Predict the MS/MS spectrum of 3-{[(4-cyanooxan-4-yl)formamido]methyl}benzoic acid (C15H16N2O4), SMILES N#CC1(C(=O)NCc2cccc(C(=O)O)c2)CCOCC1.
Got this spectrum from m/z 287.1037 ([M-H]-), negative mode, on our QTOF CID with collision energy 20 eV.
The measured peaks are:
110.0613 146
132.0460 91
153.0661 48
176.0350 999
243.1139 129
287.1042 137
